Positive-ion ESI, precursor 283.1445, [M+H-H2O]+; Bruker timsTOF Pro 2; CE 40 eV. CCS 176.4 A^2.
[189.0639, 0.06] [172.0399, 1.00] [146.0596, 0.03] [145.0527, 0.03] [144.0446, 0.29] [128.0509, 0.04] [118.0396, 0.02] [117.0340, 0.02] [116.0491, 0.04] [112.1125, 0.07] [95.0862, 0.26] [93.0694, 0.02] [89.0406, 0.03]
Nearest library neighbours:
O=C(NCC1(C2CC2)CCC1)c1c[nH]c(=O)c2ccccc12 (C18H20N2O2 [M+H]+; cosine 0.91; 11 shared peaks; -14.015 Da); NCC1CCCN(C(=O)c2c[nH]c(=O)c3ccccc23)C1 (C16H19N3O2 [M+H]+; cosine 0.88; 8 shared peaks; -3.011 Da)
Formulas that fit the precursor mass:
C17H20N2O3 (+1.3 ppm), C11H26Cl2N4O (-1.9 ppm), C15H25O4P (-4.2 ppm), C12H20F4N2O2 (+5.7 ppm); 33 CHNOPSFCl formulas within 10 ppm
What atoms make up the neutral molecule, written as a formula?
C17H20N2O3
Precursor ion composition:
C17H19N2O2+
Identify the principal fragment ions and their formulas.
172.0399 C10H6NO2+, 144.0446 C9H6NO+, 128.0509 C9H6N+, 116.0491 C8H6N+, 112.1125 C7H14N+
What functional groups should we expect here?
amide, benzene ring, furan
Proposed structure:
N(C)C(=O)C1(C(=O)NC(C)c2cc3ccccc3o2)CCC1
